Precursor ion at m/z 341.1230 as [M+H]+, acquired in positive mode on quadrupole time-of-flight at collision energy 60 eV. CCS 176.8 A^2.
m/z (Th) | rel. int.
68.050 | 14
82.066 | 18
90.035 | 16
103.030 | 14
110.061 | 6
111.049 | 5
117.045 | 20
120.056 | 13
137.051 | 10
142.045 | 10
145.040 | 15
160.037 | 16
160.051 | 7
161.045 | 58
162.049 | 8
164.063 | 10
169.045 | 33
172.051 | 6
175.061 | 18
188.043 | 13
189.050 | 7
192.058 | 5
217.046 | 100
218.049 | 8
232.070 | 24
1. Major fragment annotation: 232.070 C9H9F3N3O+, 188.043 C7H5F3N3+, 172.051 C9H6N3O+, 160.051 C8H6N3O+, 110.061 C6H8NO+, 82.066 C5H8N+, 68.050 C4H6N+
2. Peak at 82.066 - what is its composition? C5H8N+
3. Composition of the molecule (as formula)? C15H15F3N4O2
4. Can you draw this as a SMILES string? Cc1cc(C(F)(F)F)c2c(=O)n(Cc3c(C)noc3C)n(C)c2n1
